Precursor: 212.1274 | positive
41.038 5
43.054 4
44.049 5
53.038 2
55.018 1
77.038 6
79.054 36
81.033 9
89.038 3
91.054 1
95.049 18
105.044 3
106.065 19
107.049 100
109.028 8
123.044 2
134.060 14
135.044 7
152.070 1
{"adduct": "[M+H]+", "candidate_formulas": "C6H18ClN5O (+0.6 ppm), C5H18N5O2P (+1.5 ppm), C9H19F2NS (-2.4 ppm), C11H17NO3 (-3.4 ppm)", "formula": "C11H17NO3", "precursor_ion": "C11H18NO3+", "fragments": "134.060 C8H8NO+, 107.049 C7H7O+, 106.065 C7H8N+, 95.049 C6H7O+, 79.054 C6H7+", "diagnostic_ions": "77.038 = phenyl", "groups": "phenol; alcohol; secondary amine; benzene ring", "name": "Isoproterenol", "smiles": "CC(C)NCC(O)c1ccc(O)c(O)c1", "instrument": "Orbitrap ID-X", "collision_energy": "60% (normalized)"}
